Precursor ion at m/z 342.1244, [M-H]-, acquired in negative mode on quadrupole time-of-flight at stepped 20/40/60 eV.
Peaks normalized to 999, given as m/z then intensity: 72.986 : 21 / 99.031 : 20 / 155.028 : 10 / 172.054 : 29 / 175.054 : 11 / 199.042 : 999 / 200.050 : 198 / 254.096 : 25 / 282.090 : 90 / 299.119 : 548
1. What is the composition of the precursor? C13H20N5O4S-
2. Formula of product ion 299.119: C12H19N4O3S-
3. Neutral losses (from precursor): CHNO (isocyanic acid) to 299.119
4. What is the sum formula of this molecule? C13H21N5O4S
5. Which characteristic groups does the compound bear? amide; urea; thioether
6. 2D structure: CC(C)C(Sc1n[nH]c(=O)n1CC1CCCO1)C(=O)NC(N)=O
